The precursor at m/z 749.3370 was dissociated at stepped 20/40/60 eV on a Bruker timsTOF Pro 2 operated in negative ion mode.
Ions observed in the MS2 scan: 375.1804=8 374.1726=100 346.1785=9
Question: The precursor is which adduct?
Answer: [2M-H]-
Question: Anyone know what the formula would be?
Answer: C18H25N5O2S
